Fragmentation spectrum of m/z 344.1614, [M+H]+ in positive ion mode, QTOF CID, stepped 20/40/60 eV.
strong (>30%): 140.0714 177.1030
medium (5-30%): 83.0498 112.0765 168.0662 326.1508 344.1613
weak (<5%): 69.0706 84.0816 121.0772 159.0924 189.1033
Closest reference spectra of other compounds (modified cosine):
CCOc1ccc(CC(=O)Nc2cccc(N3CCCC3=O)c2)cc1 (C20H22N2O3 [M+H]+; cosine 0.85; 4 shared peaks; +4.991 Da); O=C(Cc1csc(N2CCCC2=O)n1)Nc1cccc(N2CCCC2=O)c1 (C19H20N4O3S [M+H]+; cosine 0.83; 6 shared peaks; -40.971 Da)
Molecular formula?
C18H21N3O4
Major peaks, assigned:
177.1030 C10H13N2O+; 140.0714 C7H10NO2+; 112.0765 C6H10NO+
What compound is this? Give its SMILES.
CC1C(=O)N(CC(=O)Nc2cccc(N3CCCC3=O)c2)C(=O)C1C
What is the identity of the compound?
2-(3,4-dimethyl-2,5-dioxopyrrolidin-1-yl)-N-[3-(2-oxopyrrolidin-1-yl)phenyl]acetamide
